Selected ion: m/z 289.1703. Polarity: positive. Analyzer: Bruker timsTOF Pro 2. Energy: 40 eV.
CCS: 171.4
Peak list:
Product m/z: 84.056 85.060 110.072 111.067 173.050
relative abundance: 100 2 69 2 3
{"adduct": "[M+H]+", "formula": "C12H24N4O2S", "smiles": "CC(NS(=O)(=O)CC(C)C(C)(C)C)c1nncn1C"}
